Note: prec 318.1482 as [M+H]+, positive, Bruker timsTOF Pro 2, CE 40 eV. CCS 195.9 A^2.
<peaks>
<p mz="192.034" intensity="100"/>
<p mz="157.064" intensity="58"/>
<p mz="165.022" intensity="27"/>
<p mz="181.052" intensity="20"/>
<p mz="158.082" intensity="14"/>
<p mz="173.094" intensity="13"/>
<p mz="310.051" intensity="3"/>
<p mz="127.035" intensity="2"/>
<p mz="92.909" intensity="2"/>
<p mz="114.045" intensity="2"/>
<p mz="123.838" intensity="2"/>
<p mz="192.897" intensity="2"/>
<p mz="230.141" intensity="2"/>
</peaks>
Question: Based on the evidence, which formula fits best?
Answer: C16H20ClN5
Question: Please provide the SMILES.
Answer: CN1CC2CN(Cc3ccc(Cl)cc3-n3cncn3)CC2C1
